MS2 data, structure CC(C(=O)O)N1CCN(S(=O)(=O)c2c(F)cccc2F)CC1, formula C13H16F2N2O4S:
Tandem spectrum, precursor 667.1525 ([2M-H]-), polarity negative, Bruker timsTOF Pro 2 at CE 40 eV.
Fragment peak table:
INTENSE [>30%]:
333.0727 [C13H15F2N2O4S-] / 289.0827 [C12H15F2N2O2S-]
CCS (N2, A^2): 227.7
